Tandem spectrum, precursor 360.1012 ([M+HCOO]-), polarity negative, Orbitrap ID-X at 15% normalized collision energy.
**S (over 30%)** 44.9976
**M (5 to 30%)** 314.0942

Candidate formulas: C11H17F4N3OS (+0.5 ppm), C18H18ClNO2 (+1.2 ppm), C13H21ClF3NS (-1.7 ppm), C8H16ClF2N7O2 (+2.5 ppm), C8H19ClFN7OS (-4.6 ppm); 23 CHNOPSFCl formulas within 5 ppm
Top-ranked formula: C18H18ClNO2
Formula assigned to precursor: C19H19ClNO4-
Top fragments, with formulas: 314.0942 C18H17ClNO2-
Proposed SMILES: O=C(CCc1cccc(Cl)c1)NCC1COc2ccccc21
